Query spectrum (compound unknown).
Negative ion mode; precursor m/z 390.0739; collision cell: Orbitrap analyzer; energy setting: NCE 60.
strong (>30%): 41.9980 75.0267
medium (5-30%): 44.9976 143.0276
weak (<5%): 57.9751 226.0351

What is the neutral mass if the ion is [M+HCOO]-? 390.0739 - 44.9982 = 345.0757 Da.
Of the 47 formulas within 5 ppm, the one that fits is C14H14F3N3O2S (-0.5 ppm, RDBE 8).
Major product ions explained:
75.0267 C3H7S-, loss of C12H8F3N3O4
41.9980 CNO-, loss of C14H15F3N2O3S; cyanate
Pieces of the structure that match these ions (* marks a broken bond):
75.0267 *SCCC
Output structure CCCSc1nnc(CNC(=O)c2cccc(C(F)(F)F)c2)o1, formula C14H14F3N3O2S.
